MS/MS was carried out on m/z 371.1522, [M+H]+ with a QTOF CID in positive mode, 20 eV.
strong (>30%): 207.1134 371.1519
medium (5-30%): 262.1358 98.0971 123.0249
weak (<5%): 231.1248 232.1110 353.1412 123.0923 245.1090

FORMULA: C19H19FN4O3
SMILES: O=C(Cc1ccon1)N1CCCCCC1c1noc(-c2ccc(F)cc2)n1
